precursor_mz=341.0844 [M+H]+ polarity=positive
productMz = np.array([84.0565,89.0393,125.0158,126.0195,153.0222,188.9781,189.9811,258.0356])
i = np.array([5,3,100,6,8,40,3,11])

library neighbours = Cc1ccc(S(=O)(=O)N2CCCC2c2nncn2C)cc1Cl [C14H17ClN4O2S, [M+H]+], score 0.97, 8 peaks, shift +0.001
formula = C14H17ClN4O2S
groups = sulfonamide, benzene ring, pyrrolidine, aryl chloride
smiles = Cc1cc(Cl)ccc1S(=O)(=O)N1CCCC1c1nncn1C
instrument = Bruker timsTOF Pro 2
collision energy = 40 eV
